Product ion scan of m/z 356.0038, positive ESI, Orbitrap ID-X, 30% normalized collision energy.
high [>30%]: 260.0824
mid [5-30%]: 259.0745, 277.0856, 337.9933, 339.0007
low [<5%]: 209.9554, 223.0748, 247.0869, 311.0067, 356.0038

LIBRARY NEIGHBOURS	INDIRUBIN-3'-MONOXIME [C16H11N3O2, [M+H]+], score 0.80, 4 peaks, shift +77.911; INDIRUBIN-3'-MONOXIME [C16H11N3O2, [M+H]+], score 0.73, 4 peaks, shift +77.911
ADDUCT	[M+H]+
FORMULA	C16H10BrN3O2
PRECURSOR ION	C16H11BrN3O2+
SMILES	O=Nc1c(-c2c(O)[nH]c3cc(Br)ccc23)[nH]c2ccccc12
